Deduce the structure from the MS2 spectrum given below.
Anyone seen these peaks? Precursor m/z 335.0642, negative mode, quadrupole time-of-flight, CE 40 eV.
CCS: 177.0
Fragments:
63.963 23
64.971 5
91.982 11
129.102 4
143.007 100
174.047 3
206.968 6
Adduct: [M-H]-
Formula: C13H18ClFN2O3S
Smiles: CC(C)(C)NC(=O)CNS(=O)(=O)Cc1ccc(F)c(Cl)c1
